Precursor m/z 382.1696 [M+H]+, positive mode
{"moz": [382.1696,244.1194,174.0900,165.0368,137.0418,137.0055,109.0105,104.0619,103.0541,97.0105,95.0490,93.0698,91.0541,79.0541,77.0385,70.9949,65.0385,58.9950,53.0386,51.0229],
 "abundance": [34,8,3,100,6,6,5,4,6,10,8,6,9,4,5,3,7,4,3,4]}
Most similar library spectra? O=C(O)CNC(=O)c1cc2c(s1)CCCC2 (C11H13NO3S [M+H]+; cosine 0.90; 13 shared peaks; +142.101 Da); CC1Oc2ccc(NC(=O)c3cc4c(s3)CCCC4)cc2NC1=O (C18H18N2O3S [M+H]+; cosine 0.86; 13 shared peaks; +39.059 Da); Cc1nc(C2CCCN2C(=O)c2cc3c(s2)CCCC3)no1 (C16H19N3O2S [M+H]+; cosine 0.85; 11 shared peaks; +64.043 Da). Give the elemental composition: C20H23N5OS. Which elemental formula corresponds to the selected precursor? C20H24N5OS+. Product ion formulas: 244.1194 C12H14N5O+, 165.0368 C9H9OS+, 97.0105 C5H5S+. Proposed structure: Cc1cccc2nnc(N3CCN(C(=O)c4cc5c(s4)CCCC5)CC3)n12. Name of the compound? 1-{5-METHYL-[1,2,4]TRIAZOLO[4,3-A]PYRIDIN-3-YL}-4-(4,5,6,7-TETRAHYDRO-1-BENZOTHIOPHENE-2-CARBONYL)PIPERAZINE. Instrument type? Orbitrap ID-X, MSn scans merged into one pseudo-MS2. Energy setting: NCE 20/40/45/60 merged.
